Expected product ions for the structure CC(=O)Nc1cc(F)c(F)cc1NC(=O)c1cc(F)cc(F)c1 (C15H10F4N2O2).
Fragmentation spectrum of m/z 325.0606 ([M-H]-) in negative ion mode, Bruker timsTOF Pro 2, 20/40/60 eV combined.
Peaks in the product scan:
mass | rel_int [%] | annotation
----- | ----- | -----
325.0609 | 100 | C15H9F4N2O2-
283.0508 | 82 | C13H7F4N2O-
169.0225 | 64 | 
265.0404 | 46 | C13H5F4N2-
93.0150 | 12 | C6H2F-
113.0215 | 10 | 
129.0097 | 3 | 
245.0336 | 3 | C13H4F3N2-
225.0270 | 3 | 
149.0162 | 3 | C7H2FN2O-
73.0084 | 2 | C6H-
Collision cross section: 164.7
